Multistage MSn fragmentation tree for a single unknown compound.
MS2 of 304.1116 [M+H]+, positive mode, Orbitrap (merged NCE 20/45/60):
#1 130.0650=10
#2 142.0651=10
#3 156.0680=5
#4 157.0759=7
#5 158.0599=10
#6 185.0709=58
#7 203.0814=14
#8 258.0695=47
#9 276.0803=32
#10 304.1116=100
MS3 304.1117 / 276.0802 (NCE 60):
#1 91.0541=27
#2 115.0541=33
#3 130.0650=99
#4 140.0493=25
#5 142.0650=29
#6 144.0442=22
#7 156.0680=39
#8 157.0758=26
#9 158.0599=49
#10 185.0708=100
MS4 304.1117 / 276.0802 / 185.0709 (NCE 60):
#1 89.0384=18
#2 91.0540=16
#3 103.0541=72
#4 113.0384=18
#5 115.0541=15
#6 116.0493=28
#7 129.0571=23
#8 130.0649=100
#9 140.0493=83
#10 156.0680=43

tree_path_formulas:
C15H18N3O2S+, minus C2H4 gives C13H14N3O2S+
formula: C15H17N3O2S
smiles: CCOC(=O)c1cnc(SC)nc1Nc1ccccc1C
